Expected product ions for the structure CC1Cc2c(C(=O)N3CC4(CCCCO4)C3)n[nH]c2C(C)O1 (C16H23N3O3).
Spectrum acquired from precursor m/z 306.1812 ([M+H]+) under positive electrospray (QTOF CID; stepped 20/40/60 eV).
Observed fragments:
77.039 3
128.108 9
135.056 47
179.083 61
306.182 100
Ion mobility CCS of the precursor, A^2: 175.0
